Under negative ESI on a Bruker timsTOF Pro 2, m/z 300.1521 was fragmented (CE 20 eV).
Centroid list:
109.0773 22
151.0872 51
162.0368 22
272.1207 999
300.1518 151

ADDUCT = [M-H]-
CANDIDATE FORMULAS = C17H20FN3O (+1.1 ppm), C16H25ClFNO (-5.0 ppm), C12H23N5O2S (+7.1 ppm); 21 CHNOPSFCl formulas within 10 ppm
FORMULA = C17H20FN3O
FRAGMENTS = 272.1207 C15H15FN3O-
SMILES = CCc1cc(C(=O)NC2(c3cccc(F)c3)CCC2)n(C)n1
